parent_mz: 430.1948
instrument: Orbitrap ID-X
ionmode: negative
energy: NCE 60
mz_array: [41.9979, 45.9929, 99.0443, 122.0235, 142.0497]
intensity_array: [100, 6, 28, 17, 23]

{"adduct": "[M-H]-", "candidate_formulas": "C23H27F2N3O3 (+0.1 ppm), C19H39Cl2NO3S (-1.6 ppm), C21H32F2NO4P (-3.8 ppm); 60 CHNOPSFCl formulas within 5 ppm", "formula": "C23H27F2N3O3", "precursor_ion": "C23H26F2N3O3-", "fragments": "41.9979 CNO-", "diagnostic_ions": "41.9979 = cyanate", "smiles": "N(C(=O)N1CCN(C(c2ccc(F)cc2)c2ccc(F)cc2)CC1)C(C(=O)O)C(C)C"}
